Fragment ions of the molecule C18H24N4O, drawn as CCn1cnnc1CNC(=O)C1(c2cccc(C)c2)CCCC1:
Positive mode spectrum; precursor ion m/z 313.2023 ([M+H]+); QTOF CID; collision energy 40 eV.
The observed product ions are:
• 67.0546 → 5
• 70.0402 → 4
• 98.0718 → 27
• 99.0675 → 2
• 105.0706 → 100
• 110.0721 → 9
• 127.0987 → 25
• 159.1176 → 34
CCS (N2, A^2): 177.9
